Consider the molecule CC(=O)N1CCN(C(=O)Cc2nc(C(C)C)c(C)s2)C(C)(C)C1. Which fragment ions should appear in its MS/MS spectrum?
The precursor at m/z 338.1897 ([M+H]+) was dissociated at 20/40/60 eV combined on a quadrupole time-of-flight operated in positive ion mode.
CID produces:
mz,intensity,formula
86.061,6,C4H8NO+
99.027,4,
113.042,5,
139.045,4,C7H9NS+
140.108,24,C8H14NO+
154.069,28,C8H12NS+
157.134,27,C8H17N2O+
167.040,5,C8H9NOS+
182.064,100,C9H12NOS+
225.106,15,C11H17N2OS+
338.190,42,C17H28N3O2S+
Collision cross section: 186.0
